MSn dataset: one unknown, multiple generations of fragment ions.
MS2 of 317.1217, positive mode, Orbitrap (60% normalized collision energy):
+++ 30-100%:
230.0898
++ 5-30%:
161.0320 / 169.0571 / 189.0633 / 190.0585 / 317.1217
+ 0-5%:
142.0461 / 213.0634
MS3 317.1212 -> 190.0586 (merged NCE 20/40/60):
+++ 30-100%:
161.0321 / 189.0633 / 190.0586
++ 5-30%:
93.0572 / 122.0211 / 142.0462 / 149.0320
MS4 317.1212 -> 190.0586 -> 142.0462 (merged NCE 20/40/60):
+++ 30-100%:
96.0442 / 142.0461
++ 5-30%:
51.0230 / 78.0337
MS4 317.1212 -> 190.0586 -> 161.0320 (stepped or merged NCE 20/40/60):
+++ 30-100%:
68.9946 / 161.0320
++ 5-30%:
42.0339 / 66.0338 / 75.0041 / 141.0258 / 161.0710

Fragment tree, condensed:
C13H16F3N4O2+ -(C6H9NO2)-> C7H7F3N3+ -(FHN2)-> C7H6F2N+
C13H16F3N4O2+ -(C6H9NO2)-> C7H7F3N3+ -(CH3N)-> C6H4F3N2+
Which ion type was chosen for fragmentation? [M+H]+
Molecular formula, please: C13H15F3N4O2
Structure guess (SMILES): Cc1nc(N2CCC(N3CCOC3=O)C2)cc(C(F)(F)F)n1
